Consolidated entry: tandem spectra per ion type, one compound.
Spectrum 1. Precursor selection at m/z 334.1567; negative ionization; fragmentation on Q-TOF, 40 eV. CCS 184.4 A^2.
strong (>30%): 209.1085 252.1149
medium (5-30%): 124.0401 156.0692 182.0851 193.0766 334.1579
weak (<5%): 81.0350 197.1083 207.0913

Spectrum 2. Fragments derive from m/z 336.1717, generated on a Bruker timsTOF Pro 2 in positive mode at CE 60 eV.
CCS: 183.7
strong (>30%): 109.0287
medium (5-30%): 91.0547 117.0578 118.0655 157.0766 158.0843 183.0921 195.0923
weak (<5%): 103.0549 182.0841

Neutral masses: 335.1640 from 334.1567 as [M-H]-, 335.1644 from 336.1717 as [M+H]+.
1. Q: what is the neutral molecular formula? C20H21N3O2
2. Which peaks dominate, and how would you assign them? from the [M-H]- precursor, 252.1149 C15H14N3O-; 209.1085 C14H13N2-; 193.0766 C13H9N2-; 182.0851 C12H10N2-; 124.0401 C6H6NO2-
3. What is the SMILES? Cc1ccoc1C(=O)N1CCCCC1c1nc(-c2ccccc2)c[nH]1
4. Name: 1-(3-methylfuran-2-carbonyl)-2-(4-phenyl-1H-imidazol-2-yl)piperidine
